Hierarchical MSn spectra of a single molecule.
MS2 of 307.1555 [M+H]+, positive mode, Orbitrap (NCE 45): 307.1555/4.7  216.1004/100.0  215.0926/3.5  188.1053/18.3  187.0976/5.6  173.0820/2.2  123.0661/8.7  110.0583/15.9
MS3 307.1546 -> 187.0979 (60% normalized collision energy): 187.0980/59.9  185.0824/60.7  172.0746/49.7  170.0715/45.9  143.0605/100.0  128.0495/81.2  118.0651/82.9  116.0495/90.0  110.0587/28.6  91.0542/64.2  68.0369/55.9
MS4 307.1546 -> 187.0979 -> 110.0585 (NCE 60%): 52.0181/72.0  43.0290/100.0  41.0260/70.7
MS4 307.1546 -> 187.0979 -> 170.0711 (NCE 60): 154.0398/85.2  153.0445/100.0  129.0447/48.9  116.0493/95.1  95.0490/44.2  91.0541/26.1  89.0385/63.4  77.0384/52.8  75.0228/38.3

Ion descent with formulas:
C18H19N4O+ -(C8H8O)-> C10H11N4+ -(C6H5)-> C4H6N4+
C18H19N4O+ -(C8H8O)-> C10H11N4+ -(H3N)-> C10H8N3+
- Which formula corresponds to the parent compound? C18H18N4O
- Name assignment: 5-[(4-Benzyloxy)benzyl]-2,4-diaminopyrimidine
- Structure, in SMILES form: C(c1ccc(OCc2ccccc2)cc1)c1cnc(N)nc1N
